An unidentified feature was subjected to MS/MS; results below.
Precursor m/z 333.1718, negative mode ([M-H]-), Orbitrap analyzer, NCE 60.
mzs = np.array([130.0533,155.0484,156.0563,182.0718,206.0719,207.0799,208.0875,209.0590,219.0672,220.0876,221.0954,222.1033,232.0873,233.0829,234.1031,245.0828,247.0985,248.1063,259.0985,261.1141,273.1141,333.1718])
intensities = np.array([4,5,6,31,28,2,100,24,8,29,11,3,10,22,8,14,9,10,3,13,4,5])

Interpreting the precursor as [M-H]- gives M = 333.1718 + 1.0073, i.e. 334.1791 Da.
The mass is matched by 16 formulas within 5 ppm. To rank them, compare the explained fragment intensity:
C20H22N4O -0.9 ppm, 100%
C13H19FN10 +3.8 ppm, 82%
C12H23F5N4O -0.4 ppm, 74%
Record: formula C20H22N4O; mass accuracy -0.9 ppm; RDBE 12; chosen by fragment support.
MS2 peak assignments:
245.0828 C15H9N4-, loss of C5H12O
233.0829 C14H9N4-, loss of C6H12O
220.0876 C14H10N3-, loss of C6H11NO
208.0875 C13H10N3-, loss of C7H11NO
206.0719 C13H8N3-, loss of C7H13NO
Product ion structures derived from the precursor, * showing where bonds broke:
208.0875 *c1c(C)c(C#N)c2nc3ccccc3n2c1*
206.0719 *c1c(C)c(C#N)c2nc3ccccc3n2c1*
Confirmed: CCc1c(C)c(C#N)c2nc3ccccc3n2c1NCC1CCCO1 (C20H22N4O).
